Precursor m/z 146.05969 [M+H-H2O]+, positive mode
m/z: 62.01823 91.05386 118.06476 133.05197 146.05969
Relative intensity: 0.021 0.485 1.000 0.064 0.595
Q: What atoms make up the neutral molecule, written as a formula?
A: C9H9NO2
Q: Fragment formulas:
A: 133.05197 C8H7NO+, 118.06476 C8H8N+, 91.05386 C7H7+
Q: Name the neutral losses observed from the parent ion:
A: CO (carbon monoxide) to 118.06476
Q: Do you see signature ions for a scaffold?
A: 91.05386 = benzyl/tropylium
Q: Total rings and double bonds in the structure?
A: 6
Q: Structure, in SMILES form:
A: O=C(O)c1cccc2c1NCC2
Q: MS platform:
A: Orbitrap ID-X
Q: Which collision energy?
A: NCE 30%
